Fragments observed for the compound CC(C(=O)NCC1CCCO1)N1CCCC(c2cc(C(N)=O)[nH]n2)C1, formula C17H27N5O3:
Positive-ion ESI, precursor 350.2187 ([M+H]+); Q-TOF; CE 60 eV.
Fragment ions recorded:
# large (30-100%)
204.1138
# medium (5-30%)
77.0391, 79.0544, 91.0547, 105.0705, 118.0654, 120.0814, 132.0818, 133.0890, 146.0978, 148.1135, 161.0720
# small (0-5%)
96.0810, 106.0654, 107.0496
CCS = 190.4
